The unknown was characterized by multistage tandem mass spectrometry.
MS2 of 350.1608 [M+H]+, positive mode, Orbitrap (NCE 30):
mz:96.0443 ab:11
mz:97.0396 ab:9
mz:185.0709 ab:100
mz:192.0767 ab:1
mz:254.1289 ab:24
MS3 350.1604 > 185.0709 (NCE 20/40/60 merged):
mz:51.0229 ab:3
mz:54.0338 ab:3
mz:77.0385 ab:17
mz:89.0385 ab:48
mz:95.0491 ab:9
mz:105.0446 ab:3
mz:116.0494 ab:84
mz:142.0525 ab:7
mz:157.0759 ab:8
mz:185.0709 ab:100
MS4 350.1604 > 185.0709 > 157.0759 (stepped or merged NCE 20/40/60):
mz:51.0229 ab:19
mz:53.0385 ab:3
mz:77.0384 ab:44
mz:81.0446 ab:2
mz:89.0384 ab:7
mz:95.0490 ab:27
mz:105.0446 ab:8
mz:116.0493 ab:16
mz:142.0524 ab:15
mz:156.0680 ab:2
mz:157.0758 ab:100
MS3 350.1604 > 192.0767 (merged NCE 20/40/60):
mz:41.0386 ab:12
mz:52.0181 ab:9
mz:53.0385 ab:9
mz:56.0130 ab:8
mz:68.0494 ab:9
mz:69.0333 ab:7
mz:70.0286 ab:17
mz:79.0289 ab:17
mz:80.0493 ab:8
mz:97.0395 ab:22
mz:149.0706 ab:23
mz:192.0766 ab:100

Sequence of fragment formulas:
C19H20N5O2+ -(C8H11N3O)-> C11H9N2O+ -(CO)-> C10H9N2+
C19H20N5O2+ -(C10H10N2)-> C9H10N3O2+
Formula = C19H19N5O2
Smiles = Cn1nc(-c2ccccc2)cc1C(=O)N1CCC(Oc2ccncn2)C1
